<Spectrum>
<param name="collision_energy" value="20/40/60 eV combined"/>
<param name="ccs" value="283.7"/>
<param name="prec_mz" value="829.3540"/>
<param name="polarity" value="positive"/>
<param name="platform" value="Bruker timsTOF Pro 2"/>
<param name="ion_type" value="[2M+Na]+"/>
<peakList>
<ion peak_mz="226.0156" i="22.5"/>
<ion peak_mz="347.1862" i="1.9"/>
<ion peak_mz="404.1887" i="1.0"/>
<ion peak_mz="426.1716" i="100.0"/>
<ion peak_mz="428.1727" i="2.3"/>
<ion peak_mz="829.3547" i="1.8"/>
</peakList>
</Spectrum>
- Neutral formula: C22H29NO4S
- What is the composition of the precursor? C44H58N2NaO8S2+
- What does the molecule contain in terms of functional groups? amide, sulfone, benzene ring, furan
- 2D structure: CC(C)(C)c1ccc(C2(NC(=O)c3ccc(CS(C)(=O)=O)o3)CCCC2)cc1
